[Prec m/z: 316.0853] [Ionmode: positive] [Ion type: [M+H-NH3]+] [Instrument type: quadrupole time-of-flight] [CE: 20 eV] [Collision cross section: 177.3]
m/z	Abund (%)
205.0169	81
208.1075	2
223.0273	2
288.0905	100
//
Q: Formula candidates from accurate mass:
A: C13H20N2O6S (+1.1 ppm), C16H17ClN4O2 (+1.7 ppm), C14H22ClN2O3P (-3.3 ppm), C11H17ClF4N4O (+5.6 ppm); 82 CHNOPSFCl formulas within 10 ppm
Q: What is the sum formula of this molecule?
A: C16H17ClN4O2
Q: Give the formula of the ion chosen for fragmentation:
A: C16H15ClN3O2+
Q: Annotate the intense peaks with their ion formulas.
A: 288.0905 C15H15ClN3O+; 205.0169 C10H6ClN2O+
Q: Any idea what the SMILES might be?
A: NC(=O)C1(NC(=O)c2ccn(-c3ccccc3Cl)n2)CCCC1
